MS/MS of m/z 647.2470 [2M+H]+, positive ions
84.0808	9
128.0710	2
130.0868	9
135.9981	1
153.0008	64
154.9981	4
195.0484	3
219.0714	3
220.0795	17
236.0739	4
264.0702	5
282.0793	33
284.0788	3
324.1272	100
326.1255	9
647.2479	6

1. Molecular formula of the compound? C16H21NO4S
2. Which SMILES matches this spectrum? CC(C)S(=O)c1ccc(C(=O)N2CCCCC2C(=O)O)cc1
3. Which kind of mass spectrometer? Bruker timsTOF Pro 2
4. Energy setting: 20/40/60 eV combined
5. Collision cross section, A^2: 245.7
